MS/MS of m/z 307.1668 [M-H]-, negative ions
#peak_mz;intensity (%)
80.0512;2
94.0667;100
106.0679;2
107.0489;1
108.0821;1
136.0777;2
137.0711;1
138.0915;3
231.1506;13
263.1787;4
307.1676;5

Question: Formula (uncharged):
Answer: C16H24N2O4
Question: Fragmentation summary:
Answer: 263.1787 C15H23N2O2-, 231.1506 C14H19N2O-, 94.0667 C6H8N-
Question: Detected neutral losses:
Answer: CO2 (carbon dioxide) to 263.1787
Question: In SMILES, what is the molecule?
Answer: COC1CCCC(C(NC(=O)c2ccc(C)n2C)C(=O)O)C1
Question: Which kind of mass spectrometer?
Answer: Bruker timsTOF Pro 2
Question: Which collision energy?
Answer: 40 eV
Question: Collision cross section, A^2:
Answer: 184.1
